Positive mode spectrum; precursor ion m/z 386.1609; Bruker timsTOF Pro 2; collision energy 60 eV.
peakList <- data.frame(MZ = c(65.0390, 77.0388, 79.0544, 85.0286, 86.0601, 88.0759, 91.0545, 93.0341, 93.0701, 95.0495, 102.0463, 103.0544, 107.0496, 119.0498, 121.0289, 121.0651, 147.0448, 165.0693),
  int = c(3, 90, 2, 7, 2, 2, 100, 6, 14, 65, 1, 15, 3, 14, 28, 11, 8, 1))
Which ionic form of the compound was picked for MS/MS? [M+H]+
So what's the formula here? C21H23NO6
Output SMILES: O=C(O)CC1CN(C(=O)c2ccccc2OCCOc2ccccc2)CCO1
